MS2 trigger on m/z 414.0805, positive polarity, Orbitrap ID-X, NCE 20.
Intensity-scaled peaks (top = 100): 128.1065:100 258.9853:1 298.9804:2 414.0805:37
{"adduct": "[M+H]+", "candidate_formulas": "C18H21Cl2N3O2S (+0.2 ppm), C17H12F5N5S (-0.3 ppm), C11H21ClFNO12 (-1.0 ppm), C13H24Cl2F2NO5P (-1.2 ppm), C12H16FN3O12 (+3.4 ppm); 112 CHNOPSFCl formulas within 5 ppm", "formula": "C18H21Cl2N3O2S", "fragments": "128.1065 C7H14NO+", "smiles": "CC1CN(CC(=O)Nc2ncc(Cc3ccc(Cl)cc3Cl)s2)CC(C)O1"}
